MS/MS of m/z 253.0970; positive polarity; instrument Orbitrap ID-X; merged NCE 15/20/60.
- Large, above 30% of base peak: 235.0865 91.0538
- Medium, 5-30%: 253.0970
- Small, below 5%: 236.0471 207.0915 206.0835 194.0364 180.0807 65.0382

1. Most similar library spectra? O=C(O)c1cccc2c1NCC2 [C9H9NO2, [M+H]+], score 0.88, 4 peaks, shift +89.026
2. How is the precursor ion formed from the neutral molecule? [M+H]+
3. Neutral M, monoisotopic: 252.0899
4. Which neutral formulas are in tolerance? C7H13F5N2O2 (0.0 ppm), C15H12N2O2 (-0.6 ppm), C7H16N4O4S (+2.0 ppm); 11 CHNOPSFCl formulas within 5 ppm
5. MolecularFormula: C15H12N2O2
6. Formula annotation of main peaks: 235.0865 C15H11N2O+; 91.0538 C7H7+
7. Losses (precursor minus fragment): H2O (water) to 235.0865
8. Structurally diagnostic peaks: 91.0538 = benzyl/tropylium
9. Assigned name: 1-Benzyl-1H-indazole-3-carboxylic acid
10. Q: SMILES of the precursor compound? O=C(O)c1nn(Cc2ccccc2)c2ccccc12
